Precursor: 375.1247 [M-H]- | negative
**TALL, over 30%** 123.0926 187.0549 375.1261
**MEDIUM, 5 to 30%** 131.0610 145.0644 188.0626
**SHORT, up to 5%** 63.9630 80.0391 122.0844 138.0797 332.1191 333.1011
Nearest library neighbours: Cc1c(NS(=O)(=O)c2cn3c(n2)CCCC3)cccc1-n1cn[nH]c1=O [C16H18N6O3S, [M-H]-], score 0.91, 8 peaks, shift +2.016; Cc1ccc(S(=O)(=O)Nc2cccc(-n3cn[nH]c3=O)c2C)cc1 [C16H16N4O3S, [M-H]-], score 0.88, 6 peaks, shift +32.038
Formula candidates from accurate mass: C16H20N6O3S (+0.6 ppm), C13H21FN6O4S (-2.5 ppm), C12H24F3N4O2PS (+2.7 ppm), C9H20F3N8O3P (-7.5 ppm), C27H20S (+9.1 ppm); 125 CHNOPSFCl formulas within 10 ppm
Formula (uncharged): C16H20N6O3S
Deduce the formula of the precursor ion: C16H19N6O3S-
Inferred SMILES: n1(CC(C)C)cnc(S(=O)(=O)Nc2cccc(-n3cn[nH]c3=O)c2C)c1
Instrument: Bruker timsTOF Pro 2
Which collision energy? 40 eV
Collision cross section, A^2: 189.6
